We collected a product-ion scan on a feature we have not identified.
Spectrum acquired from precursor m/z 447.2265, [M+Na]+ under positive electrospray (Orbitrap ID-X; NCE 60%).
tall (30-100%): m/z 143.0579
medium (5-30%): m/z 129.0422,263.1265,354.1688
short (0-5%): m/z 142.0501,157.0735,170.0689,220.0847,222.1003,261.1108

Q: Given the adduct [M+Na]+, what is the neutral mass? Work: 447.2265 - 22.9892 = 424.2373 Da.
Within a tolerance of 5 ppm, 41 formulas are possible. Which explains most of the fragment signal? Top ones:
C26H28N6 -0.6 ppm, 100%
C18H32N8O2S +0.9 ppm, 98%
C23H29FN6O -3.3 ppm, 100%
C19H33N6O3P +5.0 ppm, 98%
Fragment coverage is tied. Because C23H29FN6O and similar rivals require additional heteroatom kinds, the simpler C26H28N6 is chosen (-0.6 ppm; RDBE 16).
Working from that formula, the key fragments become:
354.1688 C20H21N5Na+, loss of C6H7N
263.1265 C14H16N4Na+, loss of C12H12N2
157.0735 C8H10N2Na+, loss of C18H18N4
143.0579 C7H8N2Na+, loss of C19H20N4
129.0422 C6H6N2Na+, loss of C20H22N4
Structure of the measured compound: TPEN, C26H28N6, c1ccc(CN(CCN(Cc2ccccn2)Cc2ccccn2)Cc2ccccn2)nc1.
